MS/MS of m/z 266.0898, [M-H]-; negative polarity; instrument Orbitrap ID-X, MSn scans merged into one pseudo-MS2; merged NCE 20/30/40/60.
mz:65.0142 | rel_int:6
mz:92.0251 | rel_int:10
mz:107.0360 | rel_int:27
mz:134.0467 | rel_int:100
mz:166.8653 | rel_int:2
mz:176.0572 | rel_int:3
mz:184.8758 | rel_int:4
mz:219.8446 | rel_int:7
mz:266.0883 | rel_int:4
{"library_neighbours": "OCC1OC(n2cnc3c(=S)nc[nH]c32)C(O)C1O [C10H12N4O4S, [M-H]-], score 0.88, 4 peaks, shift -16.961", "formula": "C10H13N5O4", "class": "Purine nucleosides", "smiles": "Nc1ncnc2c1ncn2C1OC(CO)C(O)C1O", "reported_from": "Crocus sativus, Ophiocordyceps sinensis, Panax ginseng and 57 more"}
